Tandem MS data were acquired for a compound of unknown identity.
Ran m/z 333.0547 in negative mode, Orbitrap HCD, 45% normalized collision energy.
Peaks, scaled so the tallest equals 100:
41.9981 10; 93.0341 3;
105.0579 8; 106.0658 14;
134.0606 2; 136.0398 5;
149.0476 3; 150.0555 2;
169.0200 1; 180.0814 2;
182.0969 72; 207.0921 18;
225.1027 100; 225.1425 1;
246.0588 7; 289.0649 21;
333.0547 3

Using [M-H]-, the arithmetic 333.0547 + 1.0073 gives 334.0620 Da for M.
There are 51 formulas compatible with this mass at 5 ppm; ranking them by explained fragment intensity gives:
C15H14N2O5S -1.1 ppm, 100%
C8H20ClN4O4PS -3.5 ppm, 96%
C16H15FN2OS2 +3.0 ppm, 86%
Scoring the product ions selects C15H14N2O5S (mass error -1.1 ppm, RDBE 10).
Main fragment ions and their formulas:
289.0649 C14H13N2O3S-, loss of carbon dioxide (CO2)
246.0588 C13H12NO2S-, loss of C2HNO3
136.0398 C7H6NO2-, loss of C8H7NO3S
106.0658 C7H8N-, loss of C8H5NO5S
105.0579 C7H7N-, loss of C8H6NO5S
93.0341 C6H5O-, loss of C9H8N2O4S
41.9981 CNO-, loss of C14H13NO4S; cyanate
Hence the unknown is Cc1cc(NS(=O)(=O)c2ccc(C(N)=O)cc2)ccc1C(=O)O, corresponding to C15H14N2O5S.
